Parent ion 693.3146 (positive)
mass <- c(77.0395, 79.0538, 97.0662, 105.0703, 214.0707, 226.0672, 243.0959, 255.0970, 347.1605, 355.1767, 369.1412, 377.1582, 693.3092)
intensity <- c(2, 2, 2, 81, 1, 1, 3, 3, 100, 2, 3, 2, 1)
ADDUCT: [2M+H]+
NEUTRAL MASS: 346.1529
FORMULA: C18H22N2O5
PRECURSOR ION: C36H45N4O10+
SMILES: Cc1ccc(CN2CC(C(=O)N3CCOC(C(=O)O)C3)CC2=O)cc1
INSTRUMENT: Bruker timsTOF Pro 2
COLLISION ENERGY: 20/40/60 eV combined
CCS: 252.0
